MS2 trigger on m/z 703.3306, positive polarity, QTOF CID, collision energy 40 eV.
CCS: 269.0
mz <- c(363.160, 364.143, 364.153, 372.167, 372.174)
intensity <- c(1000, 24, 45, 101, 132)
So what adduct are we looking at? [2M+Na]+. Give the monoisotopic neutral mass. 340.1699. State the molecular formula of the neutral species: C19H21FN4O. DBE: 11.
